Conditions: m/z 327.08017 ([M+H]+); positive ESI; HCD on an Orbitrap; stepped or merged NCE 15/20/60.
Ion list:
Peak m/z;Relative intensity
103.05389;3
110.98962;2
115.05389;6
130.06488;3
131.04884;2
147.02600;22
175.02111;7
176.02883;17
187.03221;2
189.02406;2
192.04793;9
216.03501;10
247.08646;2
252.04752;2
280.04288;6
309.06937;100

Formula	C17H14N2O3S
Groups	alcohol, benzene ring, furan, thiophene
Smiles	OC(CNc1nc2ccccc2o1)c1ccc(-c2ccco2)s1
